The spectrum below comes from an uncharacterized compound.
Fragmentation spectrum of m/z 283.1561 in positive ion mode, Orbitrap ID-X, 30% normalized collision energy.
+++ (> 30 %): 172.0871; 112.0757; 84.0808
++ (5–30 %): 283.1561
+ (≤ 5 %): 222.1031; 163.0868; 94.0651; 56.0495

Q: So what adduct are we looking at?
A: [M+H]+
Q: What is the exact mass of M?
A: 282.1481
Q: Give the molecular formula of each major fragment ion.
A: 222.1031 C14H12N3+; 172.0871 C10H10N3+; 112.0757 C6H10NO+; 94.0651 C6H8N+; 84.0808 C5H10N+; 56.0495 C3H6N+
Q: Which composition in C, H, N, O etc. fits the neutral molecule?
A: C16H18N4O
Q: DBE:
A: 10
Q: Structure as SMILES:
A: O=C(Nc1cnc(-c2ccccc2)nc1)C1CCNCC1
